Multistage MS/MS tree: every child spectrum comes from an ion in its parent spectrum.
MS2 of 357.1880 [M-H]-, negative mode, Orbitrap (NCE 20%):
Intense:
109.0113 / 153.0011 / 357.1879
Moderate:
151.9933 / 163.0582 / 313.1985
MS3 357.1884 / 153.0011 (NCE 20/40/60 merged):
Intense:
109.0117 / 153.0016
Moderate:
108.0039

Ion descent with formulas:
C22H29O2S-, minus C15H24 gives C7H5O2S-
Q: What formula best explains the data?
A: C22H30O2S
Q: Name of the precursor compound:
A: Salirasib
Q: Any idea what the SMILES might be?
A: c1(C(=O)O)ccccc1SCC=C(C)CCC=C(C)CCC=C(C)C
